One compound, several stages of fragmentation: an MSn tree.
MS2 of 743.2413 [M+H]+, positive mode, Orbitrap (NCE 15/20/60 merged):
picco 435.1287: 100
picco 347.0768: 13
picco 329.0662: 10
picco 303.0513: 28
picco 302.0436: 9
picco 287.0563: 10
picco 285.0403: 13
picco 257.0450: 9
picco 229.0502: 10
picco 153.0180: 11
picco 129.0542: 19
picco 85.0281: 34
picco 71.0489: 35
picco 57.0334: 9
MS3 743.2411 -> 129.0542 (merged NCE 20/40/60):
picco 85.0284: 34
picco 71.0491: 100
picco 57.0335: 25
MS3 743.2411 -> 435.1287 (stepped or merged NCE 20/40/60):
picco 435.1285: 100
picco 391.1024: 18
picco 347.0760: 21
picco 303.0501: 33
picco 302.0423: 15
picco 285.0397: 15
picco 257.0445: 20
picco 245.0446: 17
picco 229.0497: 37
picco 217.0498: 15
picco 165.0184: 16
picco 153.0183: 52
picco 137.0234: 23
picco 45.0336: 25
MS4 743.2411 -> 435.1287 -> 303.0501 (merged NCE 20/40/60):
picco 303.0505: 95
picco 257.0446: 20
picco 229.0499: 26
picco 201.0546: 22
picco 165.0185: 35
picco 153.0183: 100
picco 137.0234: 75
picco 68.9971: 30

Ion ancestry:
C33H43O19+ -(C27H34O16)-> C6H9O3+
C33H43O19+ -(C12H20O9)-> C21H23O10+ -(C6H12O3)-> C15H11O7+
FORMULA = C33H42O19
SMILES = CC1OC(OCC2OC(Oc3c(-c4ccc(OCCO)c(OCCO)c4)oc4cc(OCCO)cc(O)c4c3=O)C(O)C(O)C2O)C(O)C(O)C1O
NAME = Troxerutin
